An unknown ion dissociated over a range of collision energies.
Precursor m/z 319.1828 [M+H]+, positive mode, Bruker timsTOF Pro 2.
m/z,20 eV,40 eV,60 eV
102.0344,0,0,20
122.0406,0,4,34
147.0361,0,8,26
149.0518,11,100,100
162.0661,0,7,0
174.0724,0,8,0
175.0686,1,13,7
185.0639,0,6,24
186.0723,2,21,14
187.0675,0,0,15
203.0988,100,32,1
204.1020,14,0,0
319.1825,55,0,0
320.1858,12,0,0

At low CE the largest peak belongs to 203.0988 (C12H12FN2+); by high CE, 149.0518 (C8H6FN2+) is largest.
- Major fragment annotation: 203.0988 C12H12FN2+, 187.0675 C11H8FN2+, 186.0723 C12H9FN+, 185.0639 C12H8FN+, 175.0686 C10H8FN2+, 149.0518 C8H6FN2+, 147.0361 C8H4FN2+, 122.0406 C7H5FN+
- Empirical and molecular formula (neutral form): C18H23FN2O2
- Annotation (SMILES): N#Cc1c(F)cccc1N1CCC(OCC2CCCCO2)CC1
